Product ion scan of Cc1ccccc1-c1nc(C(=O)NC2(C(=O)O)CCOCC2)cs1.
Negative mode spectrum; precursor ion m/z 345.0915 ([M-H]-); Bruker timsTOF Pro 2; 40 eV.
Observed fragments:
- 30-100%: 150.0380	174.0379	184.0434
- 5-30%: 116.0500	176.0544	237.1049	271.0907
- 0-5%: 135.0267	154.0318	161.0295	211.1236	228.0856	301.0978
Ion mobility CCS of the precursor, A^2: 186.0
